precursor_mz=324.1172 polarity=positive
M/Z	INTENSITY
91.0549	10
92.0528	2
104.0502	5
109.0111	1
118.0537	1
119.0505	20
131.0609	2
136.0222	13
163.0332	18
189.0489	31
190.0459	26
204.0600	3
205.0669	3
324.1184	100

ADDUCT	[M+H]+
FORMULA	C18H17N3OS
FRAGMENTS	190.0459 C9H8N3S+; 189.0489 C10H9N2S+; 119.0505 C8H7O+
SMILES	Cc1cccc(C(=O)NC(C)c2nc(-c3cccnc3)cs2)c1
NAME	3-methyl-N-{1-[4-(pyridin-3-yl)-1,3-thiazol-2-yl]ethyl}benzamide
INSTRUMENT	Bruker timsTOF Pro 2
COLLISION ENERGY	stepped 20/40/60 eV
CCS	188.3
